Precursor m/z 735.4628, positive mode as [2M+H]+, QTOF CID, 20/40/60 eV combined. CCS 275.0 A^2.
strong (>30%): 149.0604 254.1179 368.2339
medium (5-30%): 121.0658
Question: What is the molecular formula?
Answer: C22H29N3O2
Question: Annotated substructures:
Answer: amide, tertiary amine, benzene ring, piperazine
Question: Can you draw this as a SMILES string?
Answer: CCOc1ccccc1C(=O)Nc1ccc(CN2CCN(CC)CC2)cc1
